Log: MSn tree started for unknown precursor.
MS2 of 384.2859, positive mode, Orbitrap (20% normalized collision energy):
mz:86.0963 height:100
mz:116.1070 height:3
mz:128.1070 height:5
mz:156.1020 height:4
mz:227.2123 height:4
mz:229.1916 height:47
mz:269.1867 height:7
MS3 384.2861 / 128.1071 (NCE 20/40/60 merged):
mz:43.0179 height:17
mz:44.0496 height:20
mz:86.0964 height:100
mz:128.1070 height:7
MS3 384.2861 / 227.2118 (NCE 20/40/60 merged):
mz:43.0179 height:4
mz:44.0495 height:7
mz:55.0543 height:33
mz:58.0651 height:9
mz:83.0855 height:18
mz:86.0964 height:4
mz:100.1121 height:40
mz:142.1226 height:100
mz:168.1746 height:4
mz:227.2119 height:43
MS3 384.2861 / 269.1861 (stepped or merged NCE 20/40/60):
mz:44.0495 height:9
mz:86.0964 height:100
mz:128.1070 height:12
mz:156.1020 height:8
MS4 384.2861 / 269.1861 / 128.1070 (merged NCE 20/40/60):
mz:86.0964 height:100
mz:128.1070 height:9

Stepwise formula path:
C20H38N3O4+, minus C13H24N2O3 gives C7H14NO+
C20H38N3O4+, minus C7H11NO3 gives C13H27N2O+
C20H38N3O4+, minus C6H13NO gives C14H25N2O3+, minus C7H11NO2 gives C7H14NO+
ADDUCT: [M+H]+
FORMULA: C20H37N3O4
SMILES: C(=O)C(CCCC)NC(=O)C(CC(C)C)NC(=O)C(CC(C)C)NC(C)=O
NAME: Calpain inhibitor I
